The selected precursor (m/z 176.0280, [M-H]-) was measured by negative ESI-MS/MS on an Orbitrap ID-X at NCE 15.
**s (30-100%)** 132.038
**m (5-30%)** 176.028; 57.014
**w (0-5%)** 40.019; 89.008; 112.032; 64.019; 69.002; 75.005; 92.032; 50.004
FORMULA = C5H5F2N3O2
SMILES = Cn1nnc(C(=O)O)c1C(F)F
NAME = 5-(difluoromethyl)-1-methyl-1H-1,2,3-triazole-4-carboxylic acid
